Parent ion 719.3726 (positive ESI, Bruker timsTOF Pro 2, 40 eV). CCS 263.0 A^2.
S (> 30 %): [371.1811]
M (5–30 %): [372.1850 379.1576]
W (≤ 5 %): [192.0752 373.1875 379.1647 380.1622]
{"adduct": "[2M+Na]+", "neutral_mass": "348.1910", "formula": "C16H24N6O3", "precursor_ion": "C32H48N12NaO6+", "fragments": "371.1811 C16H24N6NaO3+", "smiles": "Cc1noc(C2CC(O)CN2C(=O)Nc2ccn(CCC(C)C)n2)n1"}
